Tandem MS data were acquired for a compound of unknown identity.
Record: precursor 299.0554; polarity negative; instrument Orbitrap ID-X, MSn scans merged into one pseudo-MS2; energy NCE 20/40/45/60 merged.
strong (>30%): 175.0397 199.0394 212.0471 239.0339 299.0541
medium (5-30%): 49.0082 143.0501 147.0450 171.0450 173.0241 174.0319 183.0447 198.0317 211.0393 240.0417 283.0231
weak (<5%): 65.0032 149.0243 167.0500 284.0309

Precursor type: [M-H]-
Give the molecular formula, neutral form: C16H12O6
Which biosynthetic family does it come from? Shikimates and Phenylpropanoids; Isoflavonoids
What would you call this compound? Barpisoflavone A
Tentative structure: c12cc(O)cc(OC)c1c(=O)c(-c1ccc(O)cc1O)co2
